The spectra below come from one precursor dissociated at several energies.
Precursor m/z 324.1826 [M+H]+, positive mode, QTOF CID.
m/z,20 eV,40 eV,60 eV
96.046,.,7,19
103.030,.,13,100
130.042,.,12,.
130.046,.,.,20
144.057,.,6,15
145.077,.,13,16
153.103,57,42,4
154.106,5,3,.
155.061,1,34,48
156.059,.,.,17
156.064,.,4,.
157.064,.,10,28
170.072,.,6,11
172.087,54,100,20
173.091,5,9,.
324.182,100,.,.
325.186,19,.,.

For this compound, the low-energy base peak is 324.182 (C18H22N5O+) and the high-energy base peak is 103.030 (C6H3N2+).
FRAGMENTS	172.087 C10H10N3+, 170.072 C10H8N3+, 155.061 C10H7N2+, 153.103 C8H13N2O+, 145.077 C9H9N2+, 144.057 C8H6N3+, 130.042 C7H4N3+, 103.030 C6H3N2+
FORMULA	C18H21N5O
SMILES	CN(C)Cc1cc(OC2CCN(c3ncccc3C#N)C2)ccn1
